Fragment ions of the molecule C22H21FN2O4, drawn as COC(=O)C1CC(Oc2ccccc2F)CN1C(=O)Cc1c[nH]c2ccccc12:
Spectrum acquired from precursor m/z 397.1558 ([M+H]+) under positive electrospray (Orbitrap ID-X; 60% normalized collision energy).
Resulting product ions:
abundant, over 30%	68.0491 [C4H6N+], 130.0649 [C9H8N+]
less abundant, 5 to 30%	180.0819 [C10H11FNO+]
low abundance, up to 5%	69.0570 [C4H7N+]
